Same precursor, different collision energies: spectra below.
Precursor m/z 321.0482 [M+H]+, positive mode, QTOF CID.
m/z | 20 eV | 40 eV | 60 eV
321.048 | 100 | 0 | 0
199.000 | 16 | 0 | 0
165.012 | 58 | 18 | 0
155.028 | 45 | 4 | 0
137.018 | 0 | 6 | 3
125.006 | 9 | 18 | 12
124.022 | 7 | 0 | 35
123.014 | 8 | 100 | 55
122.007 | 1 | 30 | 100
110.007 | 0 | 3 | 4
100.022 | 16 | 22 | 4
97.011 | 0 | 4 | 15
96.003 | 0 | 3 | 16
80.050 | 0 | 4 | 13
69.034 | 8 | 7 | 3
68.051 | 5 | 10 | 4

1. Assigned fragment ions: 199.000 C7H7N2OS2+, 165.012 C7H5N2OS+, 155.028 C6H7N2OS+, 97.011 C5H5S+, 96.003 C5H4S+
2. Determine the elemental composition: C13H12N4O2S2
3. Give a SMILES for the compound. Cc1ccsc1-c1nnc(SCc2noc(C3CC3)n2)o1
